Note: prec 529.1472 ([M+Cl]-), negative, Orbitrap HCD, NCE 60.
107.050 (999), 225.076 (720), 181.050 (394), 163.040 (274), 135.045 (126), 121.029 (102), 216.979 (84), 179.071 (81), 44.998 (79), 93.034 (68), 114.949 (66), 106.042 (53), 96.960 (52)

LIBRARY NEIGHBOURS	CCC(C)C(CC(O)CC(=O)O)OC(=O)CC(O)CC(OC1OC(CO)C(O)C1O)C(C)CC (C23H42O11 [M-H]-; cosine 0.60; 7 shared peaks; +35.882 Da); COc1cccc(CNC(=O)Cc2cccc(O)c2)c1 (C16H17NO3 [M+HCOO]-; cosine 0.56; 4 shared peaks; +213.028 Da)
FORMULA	C24H30O11
FRAGMENTS	225.076 C11H13O5-; 181.050 C9H9O4-; 107.050 C7H7O-
NAME	challenge-204
SMILES	CC(O)C(O)(Cc1ccc(O)cc1)C(=O)OCc1ccc(OC2OC(CO)C(O)C(O)C2O)cc1
